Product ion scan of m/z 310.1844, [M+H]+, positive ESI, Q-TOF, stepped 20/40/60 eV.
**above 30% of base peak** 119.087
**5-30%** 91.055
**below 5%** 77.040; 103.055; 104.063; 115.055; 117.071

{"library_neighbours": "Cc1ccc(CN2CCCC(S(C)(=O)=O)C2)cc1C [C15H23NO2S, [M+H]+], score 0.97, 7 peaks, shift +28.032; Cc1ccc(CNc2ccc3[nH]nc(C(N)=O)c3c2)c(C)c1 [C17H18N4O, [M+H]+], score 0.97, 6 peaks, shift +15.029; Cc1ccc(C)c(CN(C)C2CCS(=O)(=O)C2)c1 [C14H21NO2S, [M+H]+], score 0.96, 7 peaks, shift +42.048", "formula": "C17H27NO2S", "smiles": "CCC(C)(C)NC(=O)C(C)S(=O)Cc1cc(C)ccc1C"}
